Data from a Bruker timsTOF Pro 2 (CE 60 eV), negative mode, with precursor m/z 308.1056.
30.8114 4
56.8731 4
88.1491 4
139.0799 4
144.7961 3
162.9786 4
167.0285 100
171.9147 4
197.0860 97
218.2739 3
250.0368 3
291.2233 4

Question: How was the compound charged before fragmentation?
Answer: [M-H]-
Question: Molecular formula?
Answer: C16H20ClNO3
Question: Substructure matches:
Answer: carboxylic acid; amide; benzene ring; piperidine; aryl chloride
Question: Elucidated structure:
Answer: Cc1cc(Cl)cc(C(=O)N2CCCC(CCC(=O)O)C2)c1
